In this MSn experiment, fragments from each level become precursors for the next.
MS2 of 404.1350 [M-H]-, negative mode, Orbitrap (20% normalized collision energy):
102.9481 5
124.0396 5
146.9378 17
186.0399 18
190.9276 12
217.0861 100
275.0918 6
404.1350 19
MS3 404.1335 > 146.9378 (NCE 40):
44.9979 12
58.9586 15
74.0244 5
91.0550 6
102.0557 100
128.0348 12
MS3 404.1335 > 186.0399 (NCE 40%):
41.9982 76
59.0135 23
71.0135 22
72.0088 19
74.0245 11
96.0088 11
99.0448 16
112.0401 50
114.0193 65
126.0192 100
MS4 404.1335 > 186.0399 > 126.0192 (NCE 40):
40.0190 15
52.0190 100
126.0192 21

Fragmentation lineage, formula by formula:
C20H22NO8- -(C13H14O3)-> C7H8NO5- -(C2H4O2)-> C5H4NO3-
FORMULA: C20H23NO8
SMILES: CCCc1cc(=O)oc2c(C)c(OCC(=O)NC(CCC(=O)O)C(=O)O)ccc12
NAME: EiM07-16914
